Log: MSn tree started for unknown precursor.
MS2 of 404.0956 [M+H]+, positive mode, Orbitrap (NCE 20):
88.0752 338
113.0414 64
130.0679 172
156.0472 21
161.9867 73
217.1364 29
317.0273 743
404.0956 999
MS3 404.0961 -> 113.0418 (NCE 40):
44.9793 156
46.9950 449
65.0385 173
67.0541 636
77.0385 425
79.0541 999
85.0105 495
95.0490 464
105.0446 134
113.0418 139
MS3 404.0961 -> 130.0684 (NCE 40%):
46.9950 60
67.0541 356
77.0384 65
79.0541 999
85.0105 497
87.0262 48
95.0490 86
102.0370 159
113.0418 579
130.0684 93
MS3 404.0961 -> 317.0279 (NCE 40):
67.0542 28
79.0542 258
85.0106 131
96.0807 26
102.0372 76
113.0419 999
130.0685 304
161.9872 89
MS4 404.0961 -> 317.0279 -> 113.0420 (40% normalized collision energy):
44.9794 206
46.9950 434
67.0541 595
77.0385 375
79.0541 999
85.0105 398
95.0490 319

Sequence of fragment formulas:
C17H24Cl2N3O2S+ -(C11H15Cl2N3O2)-> C6H9S+
C17H24Cl2N3O2S+ -(C11H12Cl2N2O2)-> C6H12NS+
C17H24Cl2N3O2S+ -(C4H9NO)-> C13H15Cl2N2OS+ -(C7H6Cl2N2O)-> C6H9S+
Elemental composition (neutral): C17H23Cl2N3O2S
What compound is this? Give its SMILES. O=C(NCC1(N2CCOCC2)CCSCC1)Nc1ccc(Cl)c(Cl)c1
